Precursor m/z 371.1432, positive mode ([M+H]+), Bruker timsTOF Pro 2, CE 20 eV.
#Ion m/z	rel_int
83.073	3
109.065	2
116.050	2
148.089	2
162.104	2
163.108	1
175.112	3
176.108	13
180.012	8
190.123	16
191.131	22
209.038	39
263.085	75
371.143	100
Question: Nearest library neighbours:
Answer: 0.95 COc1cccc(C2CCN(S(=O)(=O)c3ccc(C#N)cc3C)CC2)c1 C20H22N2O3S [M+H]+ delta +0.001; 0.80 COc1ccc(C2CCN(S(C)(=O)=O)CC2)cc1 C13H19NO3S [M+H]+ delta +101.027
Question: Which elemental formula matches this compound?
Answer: C20H22N2O3S
Question: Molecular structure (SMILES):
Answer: COc1cccc(C2CCN(S(=O)(=O)c3ccc(C#N)c(C)c3)CC2)c1
Question: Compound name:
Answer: 4-{[4-(3-methoxyphenyl)piperidin-1-yl]sulfonyl}-2-methylbenzonitrile
